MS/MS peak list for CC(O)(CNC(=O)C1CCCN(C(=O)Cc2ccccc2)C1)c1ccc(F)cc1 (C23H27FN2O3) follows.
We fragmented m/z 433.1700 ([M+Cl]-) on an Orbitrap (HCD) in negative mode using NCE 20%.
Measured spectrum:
89.0238  100%
279.1506  6%
397.1932  19% C23H26FN2O3-
433.1692  25%
